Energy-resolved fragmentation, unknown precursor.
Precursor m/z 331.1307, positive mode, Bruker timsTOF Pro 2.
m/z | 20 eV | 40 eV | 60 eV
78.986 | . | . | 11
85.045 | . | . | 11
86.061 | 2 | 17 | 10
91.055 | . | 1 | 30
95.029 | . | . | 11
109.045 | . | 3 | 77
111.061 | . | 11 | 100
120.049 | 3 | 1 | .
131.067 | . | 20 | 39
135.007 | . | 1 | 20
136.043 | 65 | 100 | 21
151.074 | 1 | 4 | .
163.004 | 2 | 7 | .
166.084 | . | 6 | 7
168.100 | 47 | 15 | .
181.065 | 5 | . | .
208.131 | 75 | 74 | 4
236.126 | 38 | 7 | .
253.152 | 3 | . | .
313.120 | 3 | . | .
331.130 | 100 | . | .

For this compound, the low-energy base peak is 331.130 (C12H22F3N2O3S+) and the high-energy base peak is 111.061 (C7H8F+).
1. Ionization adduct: [M+H]+
2. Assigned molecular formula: C12H21F3N2O3S
3. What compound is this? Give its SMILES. C1CC(C(F)(F)F)CCC1NC(=O)C(C)(C)NS(C)(=O)=O
